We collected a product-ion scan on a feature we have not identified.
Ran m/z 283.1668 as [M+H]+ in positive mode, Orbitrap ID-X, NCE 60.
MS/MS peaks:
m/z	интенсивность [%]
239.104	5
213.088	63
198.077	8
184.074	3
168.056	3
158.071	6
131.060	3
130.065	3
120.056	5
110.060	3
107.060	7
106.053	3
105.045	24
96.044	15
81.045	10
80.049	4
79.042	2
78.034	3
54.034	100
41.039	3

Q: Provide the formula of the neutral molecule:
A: C15H18N6
Q: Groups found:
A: pyridine
Q: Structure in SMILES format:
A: CCC(CC)Nc1ccc2nnc(-c3ccccn3)n2n1
